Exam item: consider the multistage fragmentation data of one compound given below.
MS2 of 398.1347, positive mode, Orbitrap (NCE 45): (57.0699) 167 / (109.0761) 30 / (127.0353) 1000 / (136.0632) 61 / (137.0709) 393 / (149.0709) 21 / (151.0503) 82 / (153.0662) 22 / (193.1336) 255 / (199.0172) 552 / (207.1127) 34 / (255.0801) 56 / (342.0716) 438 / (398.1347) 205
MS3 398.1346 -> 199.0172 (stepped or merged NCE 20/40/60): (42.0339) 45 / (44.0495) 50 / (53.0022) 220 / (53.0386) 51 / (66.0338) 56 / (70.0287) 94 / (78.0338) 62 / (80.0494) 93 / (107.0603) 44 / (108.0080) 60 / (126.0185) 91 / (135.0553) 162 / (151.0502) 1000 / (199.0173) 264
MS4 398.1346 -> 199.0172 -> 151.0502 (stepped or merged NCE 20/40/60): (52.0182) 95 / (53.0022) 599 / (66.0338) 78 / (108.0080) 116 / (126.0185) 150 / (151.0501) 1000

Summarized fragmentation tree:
C18H22F2N3O3S+ -(C11H15F2N)-> C7H7N2O3S+ -(OS)-> C7H7N2O2+
ADDUCT	[M+H]+
FORMULA	C18H21F2N3O3S
SMILES	CC(C)CN1CCn2cc(S(=O)(=O)NCc3ccc(F)cc3F)cc2C1=O
